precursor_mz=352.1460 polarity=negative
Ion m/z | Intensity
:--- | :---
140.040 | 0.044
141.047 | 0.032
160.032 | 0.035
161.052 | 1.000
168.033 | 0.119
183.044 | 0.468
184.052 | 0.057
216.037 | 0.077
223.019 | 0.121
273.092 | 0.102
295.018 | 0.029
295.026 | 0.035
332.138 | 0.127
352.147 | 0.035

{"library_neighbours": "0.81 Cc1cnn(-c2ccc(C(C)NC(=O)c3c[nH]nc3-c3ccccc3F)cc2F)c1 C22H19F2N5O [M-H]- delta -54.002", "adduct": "[M-H]-", "neutral_mass": "353.1540", "candidate_formulas": "C15H20F5N3O (+1.8 ppm), C20H20FN3O2 (-1.9 ppm), C13H25F5NO2P (-2.9 ppm), C18H19F4N3 (+5.0 ppm), C14H22F3N3O4 (-8.4 ppm); 52 CHNOPSFCl formulas within 10 ppm", "formula": "C20H20FN3O2", "smiles": "O=C(NC(CCCO)c1ccccc1)c1c[nH]nc1-c1ccccc1F", "instrument": "Bruker timsTOF Pro 2", "collision_energy": "40 eV", "ccs": "197.9"}
